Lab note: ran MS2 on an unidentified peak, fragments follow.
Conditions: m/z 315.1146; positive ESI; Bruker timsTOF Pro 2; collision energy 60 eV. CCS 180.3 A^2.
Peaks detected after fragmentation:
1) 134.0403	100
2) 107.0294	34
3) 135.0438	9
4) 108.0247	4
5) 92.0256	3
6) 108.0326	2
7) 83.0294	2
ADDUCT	[M+H]+
FORMULA	C17H15FN2O3
SMILES	N#Cc1cc(F)ccc1COc1ccc(C(=O)NCCO)cc1
